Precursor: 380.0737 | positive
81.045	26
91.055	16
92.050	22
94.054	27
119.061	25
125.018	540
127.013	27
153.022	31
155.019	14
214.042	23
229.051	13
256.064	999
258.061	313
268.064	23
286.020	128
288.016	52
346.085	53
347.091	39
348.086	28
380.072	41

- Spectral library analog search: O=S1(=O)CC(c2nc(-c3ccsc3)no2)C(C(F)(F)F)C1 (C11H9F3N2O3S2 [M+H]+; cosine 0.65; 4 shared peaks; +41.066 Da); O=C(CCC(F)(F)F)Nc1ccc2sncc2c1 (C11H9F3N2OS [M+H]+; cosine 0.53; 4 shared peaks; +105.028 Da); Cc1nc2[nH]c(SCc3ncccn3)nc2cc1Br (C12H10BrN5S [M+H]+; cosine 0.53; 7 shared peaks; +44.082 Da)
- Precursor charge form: [M+H]+
- Formula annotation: C19H14ClN5S
- What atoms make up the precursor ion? C19H15ClN5S+
- MS2 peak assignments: 286.020 C14H9ClN3S+; 256.064 C14H11ClN3+; 125.018 C5H5N2S+
- Structural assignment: Clc1ccc(-c2nnc(SCc3ncccn3)n2-c2ccccc2)cc1
- Instrument: Bruker timsTOF Pro 2
- Collision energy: 40 eV
- Collision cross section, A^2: 187.6
